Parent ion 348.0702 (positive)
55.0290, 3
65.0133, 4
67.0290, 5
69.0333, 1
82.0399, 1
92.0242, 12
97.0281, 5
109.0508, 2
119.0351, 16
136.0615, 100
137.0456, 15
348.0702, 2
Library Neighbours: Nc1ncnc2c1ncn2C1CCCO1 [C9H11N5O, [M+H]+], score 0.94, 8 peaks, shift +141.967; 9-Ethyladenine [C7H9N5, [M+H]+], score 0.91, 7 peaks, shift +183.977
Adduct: [M+H]+
Candidate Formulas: C11H13F4NO7 (+0.3 ppm), C10H14N5O7P (-0.5 ppm), C13H19ClN3O2PS (+1.5 ppm), C13H13N7OS2 (+1.8 ppm), C9H14Cl2F3N7 (-3.1 ppm); 51 CHNOPSFCl formulas within 5 ppm
Formula: C10H14N5O7P
Fragments: 136.0615 C5H6N5+; 119.0351 C5H3N4+; 97.0281 C5H5O2+
Diagnostic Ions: 136.0615 = protonated adenine
Class: Nucleosides, nucleotides, and analogues > Purine nucleotides > Purine ribonucleotides
Np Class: Carbohydrates / Nucleosides
Groups: alcohol; phosphate; imidazole; pyrimidine
Smiles: Nc1ncnc2c1ncn2C1OC(COP(=O)(O)O)C(O)C1O
Name: 5'-adenylic acid
Reported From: Homo sapiens, Caenorhabditis elegans, among others
Instrument: Orbitrap ID-X, MSn scans merged into one pseudo-MS2
Collision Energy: NCE 20/30/40/60 merged
